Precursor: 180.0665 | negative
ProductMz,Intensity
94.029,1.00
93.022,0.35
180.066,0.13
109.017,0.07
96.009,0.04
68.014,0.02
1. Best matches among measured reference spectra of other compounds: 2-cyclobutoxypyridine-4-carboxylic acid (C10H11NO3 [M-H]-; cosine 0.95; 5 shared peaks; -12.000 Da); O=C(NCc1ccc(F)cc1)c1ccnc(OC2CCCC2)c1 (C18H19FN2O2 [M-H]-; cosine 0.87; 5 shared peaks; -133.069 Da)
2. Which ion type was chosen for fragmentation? [M-H]-
3. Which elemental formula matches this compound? C9H11NO3
4. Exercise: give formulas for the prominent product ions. 109.017 C5H3NO2-; 94.029 C5H4NO-; 93.022 C5H3NO-
5. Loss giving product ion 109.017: C4H7O
6. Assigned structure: CC(C)Oc1cncc(C(=O)O)c1
7. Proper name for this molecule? 5-Isopropoxynicotinic acid
8. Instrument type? Orbitrap ID-X
9. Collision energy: NCE 20/30/60 merged
